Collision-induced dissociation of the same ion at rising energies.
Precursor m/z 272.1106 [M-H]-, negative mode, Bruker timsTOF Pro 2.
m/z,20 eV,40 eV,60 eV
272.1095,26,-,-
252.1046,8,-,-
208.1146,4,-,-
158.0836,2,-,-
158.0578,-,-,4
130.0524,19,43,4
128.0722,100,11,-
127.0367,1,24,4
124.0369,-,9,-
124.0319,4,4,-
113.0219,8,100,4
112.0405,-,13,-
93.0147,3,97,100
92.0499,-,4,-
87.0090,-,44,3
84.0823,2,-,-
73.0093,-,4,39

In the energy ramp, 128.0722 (C6H10NO2-) starts as the base peak and 93.0147 (C6H2F-) ends as it.
What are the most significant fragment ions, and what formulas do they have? 130.0524 C5H8NO3-, 128.0722 C6H10NO2-, 127.0367 C7H5F2-, 113.0219 C6H3F2-, 112.0405 C5H6NO2-, 93.0147 C6H2F-, 87.0090 C3H3O3-. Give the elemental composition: C13H17F2NO3. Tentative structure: c1(CN(CC)CC(C)(O)C(=O)O)c(F)cccc1F.
